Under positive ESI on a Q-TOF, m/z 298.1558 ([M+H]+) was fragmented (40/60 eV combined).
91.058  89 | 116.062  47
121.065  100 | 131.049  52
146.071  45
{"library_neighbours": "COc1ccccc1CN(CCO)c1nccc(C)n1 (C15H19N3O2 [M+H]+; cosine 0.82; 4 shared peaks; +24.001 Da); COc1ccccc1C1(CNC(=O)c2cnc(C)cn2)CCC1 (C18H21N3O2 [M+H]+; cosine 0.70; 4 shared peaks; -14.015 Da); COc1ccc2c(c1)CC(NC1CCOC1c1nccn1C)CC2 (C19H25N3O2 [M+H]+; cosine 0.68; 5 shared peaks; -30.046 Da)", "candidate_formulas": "C12H22F3N3S (-0.4 ppm), C14H20FN3O3 (-1.2 ppm), C17H19N3O2 (+2.7 ppm), C14H23ClF3N (+4.8 ppm), C14H23N3O2S (-8.7 ppm); 21 CHNOPSFCl formulas within 10 ppm", "formula": "C17H19N3O2", "fragments": "146.071 C8H8N3+, 131.049 C9H7O+, 121.065 C8H9O+, 116.062 C9H8+", "smiles": "COc1cccc(CC(NC(=O)c2cnccn2)C2CC2)c1", "name": "N-[1-cyclopropyl-2-(3-methoxyphenyl)ethyl]pyrazine-2-carboxamide"}
